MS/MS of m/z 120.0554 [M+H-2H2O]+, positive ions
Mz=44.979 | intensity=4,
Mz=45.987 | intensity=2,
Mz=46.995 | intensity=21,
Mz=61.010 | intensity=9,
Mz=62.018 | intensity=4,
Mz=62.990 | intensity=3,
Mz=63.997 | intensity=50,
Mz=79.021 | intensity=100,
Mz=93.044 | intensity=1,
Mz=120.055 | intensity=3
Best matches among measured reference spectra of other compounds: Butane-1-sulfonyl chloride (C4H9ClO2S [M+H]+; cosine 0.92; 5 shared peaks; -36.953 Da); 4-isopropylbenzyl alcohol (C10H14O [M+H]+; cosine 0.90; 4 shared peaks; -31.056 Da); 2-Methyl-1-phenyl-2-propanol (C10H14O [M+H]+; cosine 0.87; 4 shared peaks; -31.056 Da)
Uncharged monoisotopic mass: 155.0695
Formula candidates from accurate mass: C6H9N3O2 (-1.4 ppm)
Formula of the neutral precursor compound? C6H9N3O2
Structure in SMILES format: CCn1nc(C)c(C(=O)O)n1
What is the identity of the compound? 2-ethyl-5-methyl-2H-1,2,3-triazole-4-carboxylic acid
Which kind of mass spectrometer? Orbitrap ID-X
Collision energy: merged NCE 20/45/60
